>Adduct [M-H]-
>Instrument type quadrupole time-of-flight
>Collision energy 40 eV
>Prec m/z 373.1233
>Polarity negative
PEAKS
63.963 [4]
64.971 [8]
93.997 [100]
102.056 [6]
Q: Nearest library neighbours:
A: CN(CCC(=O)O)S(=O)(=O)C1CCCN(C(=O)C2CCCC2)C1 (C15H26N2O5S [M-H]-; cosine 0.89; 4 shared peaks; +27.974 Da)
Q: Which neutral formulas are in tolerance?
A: C19H22N2O4S (+1.5 ppm), C22H19ClN4 (+2.0 ppm), C10H21F3N8S2 (+6.2 ppm), C15H26Cl2F2N2O2 (-9.0 ppm); 115 CHNOPSFCl formulas within 10 ppm
Q: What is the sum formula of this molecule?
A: C19H22N2O4S
Q: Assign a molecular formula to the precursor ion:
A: C19H21N2O4S-
Q: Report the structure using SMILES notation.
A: CN(CCC(=O)O)S(=O)(=O)N1Cc2ccccc2CC1c1ccccc1
